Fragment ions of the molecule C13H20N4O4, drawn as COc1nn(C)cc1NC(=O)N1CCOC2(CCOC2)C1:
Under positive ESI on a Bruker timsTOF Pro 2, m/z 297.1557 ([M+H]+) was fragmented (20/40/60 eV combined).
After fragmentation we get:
#1 {74.061, 351} = C3H8NO+
#2 {82.066, 43} = C5H8N+
#3 {83.050, 386} = C5H7O+
#4 {96.082, 20} = C6H10N+
#5 {98.061, 27} = C5H8NO+
#6 {108.081, 26} = C7H10N+
#7 {114.092, 80} = C6H12NO+
#8 {126.067, 142} = C5H8N3O+
#9 {126.092, 48} = C7H12NO+
#10 {139.038, 70} = C7H7O3+
#11 {142.087, 23} = C7H12NO2+
#12 {144.102, 999} = C7H14NO2+
#13 {154.062, 501} = C6H8N3O2+
#14 {170.082, 138} = C8H12NO3+
#15 {297.156, 823} = C13H21N4O4+
